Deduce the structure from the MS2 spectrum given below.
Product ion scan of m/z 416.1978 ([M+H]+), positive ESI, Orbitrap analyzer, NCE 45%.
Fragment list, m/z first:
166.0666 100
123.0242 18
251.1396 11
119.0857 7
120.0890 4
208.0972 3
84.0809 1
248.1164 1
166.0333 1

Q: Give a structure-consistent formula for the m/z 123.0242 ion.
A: C7H4FO+
Q: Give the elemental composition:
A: C22H26FN3O4
Q: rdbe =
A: 11
Q: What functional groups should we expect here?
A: amide; alcohol; tertiary amine; aniline nitrogen; benzene ring; piperazine; aryl fluoride
Q: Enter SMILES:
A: O=C(NCCN1CCN(c2cccc3c2OCC(CO)O3)CC1)c1ccc(F)cc1
Q: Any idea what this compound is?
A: Flesinoxan
